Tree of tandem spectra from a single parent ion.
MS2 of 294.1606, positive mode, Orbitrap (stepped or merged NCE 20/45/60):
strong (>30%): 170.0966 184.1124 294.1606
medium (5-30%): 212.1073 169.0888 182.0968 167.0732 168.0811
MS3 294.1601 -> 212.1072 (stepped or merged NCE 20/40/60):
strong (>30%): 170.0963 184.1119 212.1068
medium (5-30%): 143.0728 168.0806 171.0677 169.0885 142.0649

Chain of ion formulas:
C18H20N3O+ -(C4H6N2)-> C14H14NO+
{"adduct": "[M+H]+", "formula": "C18H19N3O", "class": "Indoles and derivatives / Carbazoles", "name": "ondansetron", "smiles": "Cc1nccn1CC1CCc2c(c3ccccc3n2C)C1=O"}
